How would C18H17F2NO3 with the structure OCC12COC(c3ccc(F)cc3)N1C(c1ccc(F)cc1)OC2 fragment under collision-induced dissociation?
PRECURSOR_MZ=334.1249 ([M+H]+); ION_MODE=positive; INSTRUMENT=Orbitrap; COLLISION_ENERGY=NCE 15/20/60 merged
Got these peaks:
{41.0385, 5} [C3H5+],{57.0333, 8} [C3H5O+],{68.0493, 27} [C4H6N+],{86.0599, 18} [C4H8NO+],{109.0447, 29} [C7H6F+],{124.0556, 9} [C7H7FN+],{210.0929, 100} [C11H13FNO2+],{334.1261, 9} [C18H18F2NO3+]
